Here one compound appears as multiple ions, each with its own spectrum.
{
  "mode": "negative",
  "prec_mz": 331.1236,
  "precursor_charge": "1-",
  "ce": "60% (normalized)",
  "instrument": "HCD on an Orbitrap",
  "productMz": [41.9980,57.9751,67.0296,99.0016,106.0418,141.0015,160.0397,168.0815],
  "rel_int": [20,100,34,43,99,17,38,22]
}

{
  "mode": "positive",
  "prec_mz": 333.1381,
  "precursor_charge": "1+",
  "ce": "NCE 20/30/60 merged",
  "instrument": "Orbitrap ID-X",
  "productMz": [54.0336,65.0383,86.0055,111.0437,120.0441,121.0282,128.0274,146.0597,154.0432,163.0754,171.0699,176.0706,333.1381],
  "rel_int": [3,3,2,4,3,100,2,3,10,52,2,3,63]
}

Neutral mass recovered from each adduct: 332.1309 from 331.1236 as [M-H]-; 332.1308 from 333.1381 as [M+H]+.
Formula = C16H20N4O2S
Fragments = from the [M+H]+ precursor, 163.0754 C10H11O2+, 154.0432 C6H8N3S+, 121.0282 C7H5O2+
Smiles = Cc1nnc(N2CC(NC(=O)c3ccc(OC(C)C)cc3)C2)s1
